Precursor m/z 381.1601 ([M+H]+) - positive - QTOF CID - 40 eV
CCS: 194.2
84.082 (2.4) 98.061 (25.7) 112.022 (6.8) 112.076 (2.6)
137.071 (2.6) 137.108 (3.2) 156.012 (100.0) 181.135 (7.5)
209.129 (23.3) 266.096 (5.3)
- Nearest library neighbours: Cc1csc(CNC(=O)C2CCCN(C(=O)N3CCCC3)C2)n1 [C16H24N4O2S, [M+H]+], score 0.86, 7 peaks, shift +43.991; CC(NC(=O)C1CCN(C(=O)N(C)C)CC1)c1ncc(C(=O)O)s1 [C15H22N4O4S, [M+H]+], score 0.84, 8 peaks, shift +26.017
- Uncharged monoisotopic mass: 380.1518
- Candidate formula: C17H24N4O4S
- Looking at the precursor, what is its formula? C17H25N4O4S+
- Interpreted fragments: 209.129 C11H17N2O2+, 181.135 C10H17N2O+, 156.012 C6H6NO2S+, 112.022 C5H6NS+, 98.061 C5H8NO+
- What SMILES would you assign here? O=C(N1CCCC1)N1CCCC(C(=O)NC(C)c2ncc(C(=O)O)s2)C1
